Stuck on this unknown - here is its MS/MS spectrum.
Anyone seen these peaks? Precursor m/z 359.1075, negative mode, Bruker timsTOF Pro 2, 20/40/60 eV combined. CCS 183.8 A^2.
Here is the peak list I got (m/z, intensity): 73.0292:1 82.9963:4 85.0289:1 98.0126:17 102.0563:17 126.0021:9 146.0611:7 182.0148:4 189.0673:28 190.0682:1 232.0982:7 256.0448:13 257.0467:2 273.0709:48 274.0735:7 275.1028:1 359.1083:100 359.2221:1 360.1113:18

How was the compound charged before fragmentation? [M-H]-. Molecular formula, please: C18H20N2O4S. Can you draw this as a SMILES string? CC(CNC(=O)C(Cc1ccccc1)NC(=O)c1cccs1)C(=O)O.
